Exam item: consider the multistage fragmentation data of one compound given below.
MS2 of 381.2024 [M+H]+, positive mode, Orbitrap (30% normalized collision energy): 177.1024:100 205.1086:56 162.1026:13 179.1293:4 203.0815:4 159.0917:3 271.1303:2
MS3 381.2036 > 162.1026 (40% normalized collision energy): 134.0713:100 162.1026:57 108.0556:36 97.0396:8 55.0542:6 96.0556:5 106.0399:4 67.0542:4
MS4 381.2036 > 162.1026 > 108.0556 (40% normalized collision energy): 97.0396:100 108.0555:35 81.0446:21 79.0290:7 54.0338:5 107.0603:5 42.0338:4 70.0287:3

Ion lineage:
C20H25N6O2+ -(C11H13N3O2)-> C9H12N3+ -(C4H6)-> C5H6N3+
Formula	C20H24N6O2
Smiles	O=C(Nc1ccccc1N1CCCC1=O)NC1CCCN(c2ncccn2)C1
